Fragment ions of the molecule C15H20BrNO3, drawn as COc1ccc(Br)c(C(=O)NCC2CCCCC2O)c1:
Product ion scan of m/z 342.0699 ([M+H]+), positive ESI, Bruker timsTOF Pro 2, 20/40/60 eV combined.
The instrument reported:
abundant (over 30%): 212.9552 [C8H6BrO2+]; 324.0596 [C15H19BrNO2+] | less abundant (5 to 30%): 78.0469 [C6H6+]; 95.0861 [C7H11+]; 154.9498 [C6H4Br+]; 169.9365 [C6H3BrO+]; 171.9522 [C6H5BrO+]; 184.9597 [C7H6BrO+]; 229.9812 [C8H9BrNO2+]; 342.0695 [C15H21BrNO3+] | low abundance (up to 5%): 108.0569 [C7H8O+]; 241.9826 [C9H9BrNO2+]
Ion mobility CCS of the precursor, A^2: 249.9
